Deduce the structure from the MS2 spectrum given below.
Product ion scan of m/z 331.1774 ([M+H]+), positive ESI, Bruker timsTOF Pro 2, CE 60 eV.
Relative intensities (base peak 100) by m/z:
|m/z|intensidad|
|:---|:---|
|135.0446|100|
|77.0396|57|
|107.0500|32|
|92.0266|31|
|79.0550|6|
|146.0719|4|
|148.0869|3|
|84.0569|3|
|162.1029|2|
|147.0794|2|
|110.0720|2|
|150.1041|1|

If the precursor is [M+H]+, then M = 331.1774 - 1.0073 = 330.1701 Da.
Mass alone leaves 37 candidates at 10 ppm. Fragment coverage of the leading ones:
C14H23FN4O4 -0.6 ppm, 100%
C10H22N10OS +0.7 ppm, 100%
C15H27N2O4P -2.2 ppm, 100%
C17H22N4O3 +2.8 ppm, 100%
C11H23N8O2P +6.0 ppm, 100%
Parsimony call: C17H22N4O3 (+2.8 ppm, RDBE 9) beats C14H23FN4O4, which covers the fragments equally but needs more heteroatom kinds.
Fragment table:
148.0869 C8H10N3+, loss of C9H13NO3
146.0719 C8H8N3+, loss of C9H15NO3
135.0446 C8H7O2+, loss of C9H16N4O; methylenedioxybenzyl or methoxybenzoyl
107.0500 C7H7O+, loss of C10H16N4O2
84.0569 C3H6N3+, loss of C14H17NO3
79.0550 C6H7+, loss of C11H16N4O3
77.0396 C6H5+, loss of C11H18N4O3; phenyl
Cleaved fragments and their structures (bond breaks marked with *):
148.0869 *C1CC(c2nncn2C)CC1*
146.0719 *C1CC(c2nncn2C)CC1*
135.0446 *C(=O)c1ccc(OC)cc1
107.0500 *c1ccc(OC)cc1
Correct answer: COc1ccc(C(=O)NCC2CC(c3nncn3C)CC2O)cc1 with formula C17H22N4O3
